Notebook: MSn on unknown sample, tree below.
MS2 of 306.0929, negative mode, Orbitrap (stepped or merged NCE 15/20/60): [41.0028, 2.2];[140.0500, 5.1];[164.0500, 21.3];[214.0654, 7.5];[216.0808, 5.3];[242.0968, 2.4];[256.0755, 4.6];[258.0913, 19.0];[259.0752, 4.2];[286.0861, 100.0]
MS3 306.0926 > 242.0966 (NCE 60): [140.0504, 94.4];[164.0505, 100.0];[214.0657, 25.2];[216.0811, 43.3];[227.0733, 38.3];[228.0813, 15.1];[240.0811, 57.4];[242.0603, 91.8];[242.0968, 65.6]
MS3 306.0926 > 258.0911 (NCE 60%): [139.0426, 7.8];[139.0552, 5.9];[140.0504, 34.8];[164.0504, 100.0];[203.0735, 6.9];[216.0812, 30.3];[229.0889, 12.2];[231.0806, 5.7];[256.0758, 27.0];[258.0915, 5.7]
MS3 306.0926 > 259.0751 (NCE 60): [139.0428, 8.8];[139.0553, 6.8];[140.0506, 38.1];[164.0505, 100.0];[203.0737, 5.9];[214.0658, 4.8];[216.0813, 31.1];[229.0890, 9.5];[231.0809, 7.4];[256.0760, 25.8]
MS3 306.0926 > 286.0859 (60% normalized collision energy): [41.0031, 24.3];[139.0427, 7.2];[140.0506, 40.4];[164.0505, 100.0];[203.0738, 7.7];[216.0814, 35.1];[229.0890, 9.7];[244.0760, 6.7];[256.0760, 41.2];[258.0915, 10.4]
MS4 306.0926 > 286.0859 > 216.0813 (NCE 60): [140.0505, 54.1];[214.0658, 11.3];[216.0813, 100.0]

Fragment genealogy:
C19H13FNO2- -(CHFO2)-> C18H12N-
C19H13FNO2- -(CHFO)-> C18H12NO-
C19H13FNO2- -(CH2FN)-> C18H11O2-
C19H13FNO2- -(FH)-> C19H12NO2- -(C3H2O2)-> C16H10N-
Adduct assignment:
[M-H]-
Molecular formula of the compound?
C19H14FNO2
What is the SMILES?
N#CCc1ccccc1C#Cc1ccc(CCC(=O)O)c(F)c1
